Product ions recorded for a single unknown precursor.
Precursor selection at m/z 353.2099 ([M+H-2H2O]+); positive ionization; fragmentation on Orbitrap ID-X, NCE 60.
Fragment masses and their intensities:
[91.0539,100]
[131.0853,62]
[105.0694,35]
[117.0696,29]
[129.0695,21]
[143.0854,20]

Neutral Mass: 388.2250
Formula: C23H32O5
Smiles: c1(CCC(O)C=CC2C(O)CC(O)C2CC=CCCCC(=O)O)ccccc1
Name: Bimatoprost Acid
